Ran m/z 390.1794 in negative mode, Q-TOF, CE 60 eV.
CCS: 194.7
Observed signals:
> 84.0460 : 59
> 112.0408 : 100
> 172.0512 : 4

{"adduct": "[M+HCOO]-", "formula": "C17H23N5O3", "groups": "amide, lactam, pyrazole", "smiles": "CNC(=O)C1CC(=O)N(C2CN(C(=O)c3cnn(CC4CC4)c3)C2)C1"}
